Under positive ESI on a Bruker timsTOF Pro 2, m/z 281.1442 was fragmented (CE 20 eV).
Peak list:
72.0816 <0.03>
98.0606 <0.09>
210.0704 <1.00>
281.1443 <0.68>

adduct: [M+H]+
formula: C13H20N4OS
smiles: C=CCN(C)C(=O)Nc1nnc(CC2CCCC2)s1
name: 1-[5-(cyclopentylmethyl)-1,3,4-thiadiazol-2-yl]-3-methyl-3-(prop-2-en-1-yl)urea
